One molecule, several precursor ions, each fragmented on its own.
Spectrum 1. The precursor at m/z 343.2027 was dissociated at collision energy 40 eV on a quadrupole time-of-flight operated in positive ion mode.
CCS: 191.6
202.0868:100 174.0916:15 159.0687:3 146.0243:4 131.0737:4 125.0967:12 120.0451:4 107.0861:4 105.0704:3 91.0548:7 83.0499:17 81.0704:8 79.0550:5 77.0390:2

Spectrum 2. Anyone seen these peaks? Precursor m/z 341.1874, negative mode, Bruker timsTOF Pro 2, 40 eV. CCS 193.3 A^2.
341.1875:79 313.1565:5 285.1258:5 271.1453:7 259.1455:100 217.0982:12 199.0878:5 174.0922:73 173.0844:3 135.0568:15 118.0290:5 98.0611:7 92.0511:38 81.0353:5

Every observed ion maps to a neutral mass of 342.1954 from 343.2027 as [M+H]+; 342.1947 from 341.1874 as [M-H]-.
What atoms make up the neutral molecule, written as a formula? C20H26N2O3
Peak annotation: from the [M-H]- precursor, 259.1455 C15H19N2O2-; 217.0982 C12H13N2O2-; 174.0922 C11H12NO-; 135.0568 C7H7N2O-; 92.0511 C6H6N-
Output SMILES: CC1CC1C(=O)Nc1cccc(C(=O)NC2(C)CCOC2C2CC2)c1
